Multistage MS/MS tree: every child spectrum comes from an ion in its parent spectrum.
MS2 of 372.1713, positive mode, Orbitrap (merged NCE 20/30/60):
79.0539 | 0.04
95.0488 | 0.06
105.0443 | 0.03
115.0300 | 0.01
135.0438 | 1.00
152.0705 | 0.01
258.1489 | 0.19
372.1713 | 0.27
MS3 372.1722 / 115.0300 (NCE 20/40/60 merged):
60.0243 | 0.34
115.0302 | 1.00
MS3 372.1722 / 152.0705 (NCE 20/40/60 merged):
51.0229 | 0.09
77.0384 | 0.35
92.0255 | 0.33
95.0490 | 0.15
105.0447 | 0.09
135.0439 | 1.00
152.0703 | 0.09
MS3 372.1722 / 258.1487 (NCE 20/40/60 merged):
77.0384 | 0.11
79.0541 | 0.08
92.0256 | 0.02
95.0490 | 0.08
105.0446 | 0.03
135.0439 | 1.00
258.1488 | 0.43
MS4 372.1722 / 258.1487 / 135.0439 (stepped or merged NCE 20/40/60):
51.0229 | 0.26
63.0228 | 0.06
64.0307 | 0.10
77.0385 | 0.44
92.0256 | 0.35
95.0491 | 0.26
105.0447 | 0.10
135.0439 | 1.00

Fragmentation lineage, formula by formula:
C20H23FN3O3+, minus C16H19NO2 gives C4H4FN2O+
C20H23FN3O3+, minus C12H13FN2O gives C8H10NO2+
C20H23FN3O3+, minus C4H3FN2O gives C16H20NO2+, minus C8H13N gives C8H7O2+
adduct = [M+H]+
formula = C20H22FN3O3
smiles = COc1ccccc1C(=O)N1CC2CCCC2(COc2ncc(F)cn2)C1
